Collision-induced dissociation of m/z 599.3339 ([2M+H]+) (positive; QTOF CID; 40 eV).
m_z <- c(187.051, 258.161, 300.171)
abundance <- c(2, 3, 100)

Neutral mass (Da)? 299.1634
Which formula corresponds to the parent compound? C17H21N3O2
Calculated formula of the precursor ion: C34H43N6O4+
Annotate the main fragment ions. 300.171 C17H22N3O2+
Degree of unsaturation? 9
Substructures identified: amide, benzene ring, long alkyl chain
Report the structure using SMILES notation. Cc1nc(-c2cccc(C(=O)N3CCCCCCC3)c2)no1
Which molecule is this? 1-[3-(5-methyl-1,2,4-oxadiazol-3-yl)benzoyl]azocane
